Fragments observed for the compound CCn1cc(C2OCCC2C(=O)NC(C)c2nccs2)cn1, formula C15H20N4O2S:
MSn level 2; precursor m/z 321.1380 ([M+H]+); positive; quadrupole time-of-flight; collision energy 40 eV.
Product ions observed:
69.0341:3 94.0655:4 97.0289:38 109.0767:7 112.0221:100 114.0174:6 119.0608:3 121.0766:5 137.0716:2 137.1080:5 147.0922:4 149.1079:7 155.0276:4 165.1018:2 167.1186:22 193.0981:3
CCS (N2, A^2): 168.6
